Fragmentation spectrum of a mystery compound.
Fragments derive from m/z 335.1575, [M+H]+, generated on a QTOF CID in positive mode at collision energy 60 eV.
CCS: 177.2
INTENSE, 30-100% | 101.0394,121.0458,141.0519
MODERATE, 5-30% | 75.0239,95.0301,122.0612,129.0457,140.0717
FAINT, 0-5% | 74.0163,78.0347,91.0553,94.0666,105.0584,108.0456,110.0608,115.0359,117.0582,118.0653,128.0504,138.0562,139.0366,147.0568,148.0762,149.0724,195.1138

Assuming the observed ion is [M+H]+, M is 335.1575 - 1.0073 = 334.1502 Da.
Taking C18H20F2N2O2 from the 51 candidates at 10 ppm (+2.8 ppm error, RDBE 9).
Fragment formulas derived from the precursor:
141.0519 C8H7F2+, loss of C10H14N2O2
140.0717 C7H10NO2+, loss of C11H11F2N
139.0366 C8H5F2+, loss of C10H16N2O2
115.0359 C6H5F2+, loss of C12H16N2O2
The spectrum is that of (2R,3S)-N-[1-(2,4-difluorophenyl)ethyl]-2-(6-methoxypyridin-3-yl)oxolan-3-amine, C18H20F2N2O2, SMILES COc1ccc(C2OCCC2NC(C)c2ccc(F)cc2F)cn1.
